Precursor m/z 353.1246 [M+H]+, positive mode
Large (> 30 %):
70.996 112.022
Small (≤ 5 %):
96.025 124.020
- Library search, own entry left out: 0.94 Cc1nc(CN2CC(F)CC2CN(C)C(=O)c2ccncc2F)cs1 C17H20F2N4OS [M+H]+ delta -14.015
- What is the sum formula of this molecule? C16H18F2N4OS
- Fragmentation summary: 124.020 C6H3FNO+, 112.022 C5H6NS+
- Which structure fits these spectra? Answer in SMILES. Cc1nc(CN2CC(F)CC2CNC(=O)c2ccncc2F)cs1
- Instrument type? Bruker timsTOF Pro 2
- Collision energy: 60 eV
- CCS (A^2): 178.2
